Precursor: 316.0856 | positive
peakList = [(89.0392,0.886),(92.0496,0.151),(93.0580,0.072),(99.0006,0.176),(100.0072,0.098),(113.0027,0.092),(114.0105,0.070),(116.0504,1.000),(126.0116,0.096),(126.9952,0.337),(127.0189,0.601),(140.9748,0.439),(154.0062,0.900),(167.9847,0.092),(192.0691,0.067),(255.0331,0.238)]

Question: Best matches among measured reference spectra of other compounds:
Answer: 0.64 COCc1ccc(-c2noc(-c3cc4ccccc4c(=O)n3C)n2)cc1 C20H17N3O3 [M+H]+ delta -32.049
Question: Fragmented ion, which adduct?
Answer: [M+H]+
Question: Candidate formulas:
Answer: C16H14ClN3O2 (+2.8 ppm), C9H19ClFN5S2 (+9.1 ppm), C13H15ClF5N (-9.5 ppm); 54 CHNOPSFCl formulas within 10 ppm
Question: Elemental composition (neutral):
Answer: C16H14ClN3O2
Question: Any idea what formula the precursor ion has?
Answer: C16H15ClN3O2+
Question: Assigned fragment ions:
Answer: 154.0062 C7H5ClNO+, 116.0504 C8H6N+, 89.0392 C7H5+
Question: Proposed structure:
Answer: COc1c(NCc2cccc(C#N)c2)cc(Cl)cc1C(N)=O
Question: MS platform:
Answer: Bruker timsTOF Pro 2
Question: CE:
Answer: 60 eV
Question: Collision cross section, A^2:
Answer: 243.8
